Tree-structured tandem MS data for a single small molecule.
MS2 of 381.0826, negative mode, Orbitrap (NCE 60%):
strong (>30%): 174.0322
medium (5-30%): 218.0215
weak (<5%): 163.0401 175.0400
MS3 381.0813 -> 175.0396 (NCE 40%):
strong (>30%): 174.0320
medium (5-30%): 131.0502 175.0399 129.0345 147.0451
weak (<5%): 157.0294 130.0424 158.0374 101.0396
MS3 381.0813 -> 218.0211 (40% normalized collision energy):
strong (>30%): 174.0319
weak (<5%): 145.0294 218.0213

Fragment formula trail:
C17H17O10- -(C7H10O7)-> C10H7O3-
C17H17O10- -(C6H11O5)-> C11H6O5-
1. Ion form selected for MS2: [M-H]-
2. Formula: C17H18O10
3. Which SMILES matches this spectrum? O=C(O)c1cc(O)c2cccc(O)c2c1OC1OC(CO)C(O)C(O)C1O
